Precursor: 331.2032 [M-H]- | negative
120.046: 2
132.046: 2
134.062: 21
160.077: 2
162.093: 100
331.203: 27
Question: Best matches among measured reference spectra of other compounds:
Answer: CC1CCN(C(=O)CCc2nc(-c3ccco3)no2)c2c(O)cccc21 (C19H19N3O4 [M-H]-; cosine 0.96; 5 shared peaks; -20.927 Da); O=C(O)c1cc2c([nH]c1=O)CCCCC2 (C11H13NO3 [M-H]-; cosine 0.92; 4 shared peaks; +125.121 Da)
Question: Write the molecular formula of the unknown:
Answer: C19H28N2O3
Question: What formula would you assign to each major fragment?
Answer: 162.093 C10H12NO-; 134.062 C8H8NO-
Question: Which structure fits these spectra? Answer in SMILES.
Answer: CC1CCN(C(=O)CCCCN2CCOCC2)c2c(O)cccc21
Question: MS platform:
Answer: Bruker timsTOF Pro 2
Question: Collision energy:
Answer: 20/40/60 eV combined
Question: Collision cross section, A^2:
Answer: 184.3
